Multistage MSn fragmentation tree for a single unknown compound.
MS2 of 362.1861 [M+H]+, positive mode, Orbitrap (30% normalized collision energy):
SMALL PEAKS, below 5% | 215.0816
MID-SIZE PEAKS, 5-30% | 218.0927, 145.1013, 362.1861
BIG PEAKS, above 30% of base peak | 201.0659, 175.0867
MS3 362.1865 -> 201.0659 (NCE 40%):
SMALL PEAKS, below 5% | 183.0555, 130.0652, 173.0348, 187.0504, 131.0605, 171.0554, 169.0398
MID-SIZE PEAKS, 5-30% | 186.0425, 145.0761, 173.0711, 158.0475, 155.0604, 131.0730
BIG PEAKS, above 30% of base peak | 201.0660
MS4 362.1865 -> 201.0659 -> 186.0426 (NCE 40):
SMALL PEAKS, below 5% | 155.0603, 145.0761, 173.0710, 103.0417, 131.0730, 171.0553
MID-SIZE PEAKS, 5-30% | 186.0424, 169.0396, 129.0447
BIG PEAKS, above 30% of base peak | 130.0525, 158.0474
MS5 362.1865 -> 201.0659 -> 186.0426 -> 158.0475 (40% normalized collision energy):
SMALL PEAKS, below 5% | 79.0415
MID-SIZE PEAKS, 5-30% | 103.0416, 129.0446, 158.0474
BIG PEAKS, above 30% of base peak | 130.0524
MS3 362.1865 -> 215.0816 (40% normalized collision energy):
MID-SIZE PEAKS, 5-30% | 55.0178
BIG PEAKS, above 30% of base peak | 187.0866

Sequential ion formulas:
C22H24N3O2+ -(C11H15N)-> C11H9N2O2+ -(CH3)-> C10H6N2O2+ -(CO)-> C9H6N2O+
Formula	C22H23N3O2
Smiles	Cn1c(=O)ccc2ccc(NC(=O)NC3(C)CCCc4ccccc43)cc21
